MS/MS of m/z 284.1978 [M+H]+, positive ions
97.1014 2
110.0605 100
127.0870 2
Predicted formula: C14H25N3O3
Top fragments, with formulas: 110.0605 C6H8NO+
Enter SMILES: Cc1nc(CNC(=O)NC(CCO)C(C)(C)C)oc1C
Instrument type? Bruker timsTOF Pro 2
CE: 40 eV
Collision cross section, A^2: 170.6
